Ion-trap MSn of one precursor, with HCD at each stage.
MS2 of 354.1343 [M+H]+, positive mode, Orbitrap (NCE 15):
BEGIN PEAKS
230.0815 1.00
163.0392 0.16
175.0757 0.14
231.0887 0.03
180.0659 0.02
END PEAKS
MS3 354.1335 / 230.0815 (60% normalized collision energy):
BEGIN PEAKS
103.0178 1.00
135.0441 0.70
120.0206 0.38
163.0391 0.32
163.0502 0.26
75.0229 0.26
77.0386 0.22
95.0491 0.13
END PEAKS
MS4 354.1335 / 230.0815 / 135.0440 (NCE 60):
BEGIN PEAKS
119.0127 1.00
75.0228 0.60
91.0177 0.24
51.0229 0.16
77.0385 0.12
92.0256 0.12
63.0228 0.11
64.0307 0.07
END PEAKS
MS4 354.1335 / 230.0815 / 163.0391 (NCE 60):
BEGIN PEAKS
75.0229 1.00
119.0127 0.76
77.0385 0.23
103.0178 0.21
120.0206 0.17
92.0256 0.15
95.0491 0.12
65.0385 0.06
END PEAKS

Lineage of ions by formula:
C20H20NO5+, minus C7H8O2 gives C13H12NO3+, minus C5H5NO gives C8H7O2+
C20H20NO5+, minus C7H8O2 gives C13H12NO3+, minus C4H5N gives C9H7O3+
{"formula": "C20H19NO5", "smiles": "COC(=O)c1ccc(C(=O)NCC#CCOc2ccccc2OC)cc1"}
